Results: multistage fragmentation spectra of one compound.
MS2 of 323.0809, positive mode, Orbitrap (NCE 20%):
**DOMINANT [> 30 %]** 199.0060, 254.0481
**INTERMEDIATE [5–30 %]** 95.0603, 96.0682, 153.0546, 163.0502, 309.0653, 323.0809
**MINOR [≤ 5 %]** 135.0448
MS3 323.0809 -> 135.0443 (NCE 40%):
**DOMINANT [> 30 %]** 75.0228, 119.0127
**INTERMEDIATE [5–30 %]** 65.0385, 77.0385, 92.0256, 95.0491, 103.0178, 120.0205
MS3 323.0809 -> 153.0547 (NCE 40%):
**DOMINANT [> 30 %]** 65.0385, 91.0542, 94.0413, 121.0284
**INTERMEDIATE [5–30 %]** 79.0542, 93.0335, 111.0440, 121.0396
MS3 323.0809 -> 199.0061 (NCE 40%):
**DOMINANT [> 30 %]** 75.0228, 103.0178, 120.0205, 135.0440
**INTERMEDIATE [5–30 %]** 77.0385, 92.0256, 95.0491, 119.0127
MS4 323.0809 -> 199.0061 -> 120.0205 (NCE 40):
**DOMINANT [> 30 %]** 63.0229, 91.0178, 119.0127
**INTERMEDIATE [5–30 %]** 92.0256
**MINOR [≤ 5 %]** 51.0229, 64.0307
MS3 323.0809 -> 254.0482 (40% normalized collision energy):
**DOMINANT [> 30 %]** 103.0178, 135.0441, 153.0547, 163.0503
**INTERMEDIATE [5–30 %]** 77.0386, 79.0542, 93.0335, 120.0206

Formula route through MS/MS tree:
C13H15N4O4S+ -(C5H8N4O2S)-> C8H7O2+
C13H15N4O4S+ -(C5H8N4)-> C8H7O4S+ -(CH3O2S)-> C7H4O2+
C13H15N4O4S+ -(C2H3N3)-> C11H12NO4S+
Q: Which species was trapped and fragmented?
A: [M+H]+
Q: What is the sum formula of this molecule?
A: C13H14N4O4S
Q: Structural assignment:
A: COC(=O)c1ccc(S(=O)(=O)N2CC(n3ccnn3)C2)cc1
